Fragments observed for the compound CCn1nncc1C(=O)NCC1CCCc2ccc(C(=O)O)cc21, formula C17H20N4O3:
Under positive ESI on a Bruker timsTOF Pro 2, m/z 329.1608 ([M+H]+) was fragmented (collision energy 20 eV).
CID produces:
strong (>30%): 311.1509 [C17H19N4O2+] 329.1614 [C17H21N4O3+]
medium (5-30%): 172.1128 [C12H14N+] 200.1075 [C13H14NO+] 212.1077 214.0866 [C13H12NO2+] 227.1551 228.1025 237.1026 238.1234 255.1135 255.1499 283.1200 [C15H15N4O2+] 283.1446
weak (<5%): 157.1017 [C12H13+] 266.1181
Ion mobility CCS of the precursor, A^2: 176.9
